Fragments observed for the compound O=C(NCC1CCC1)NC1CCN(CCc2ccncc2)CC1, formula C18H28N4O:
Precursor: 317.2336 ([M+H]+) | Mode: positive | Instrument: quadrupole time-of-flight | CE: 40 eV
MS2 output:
mass/charge | RelativeIntensity
70.0669 | 100
113.1083 | 63
181.1348 | 46
189.1394 | 42
224.1770 | 38
139.0877 | 25
106.0662 | 12
232.1450 | 8
96.0819 | 6
141.1034 | 4
113.0714 | 4
195.1507 | 4
135.0921 | 3
84.0816 | 2
160.1128 | 2
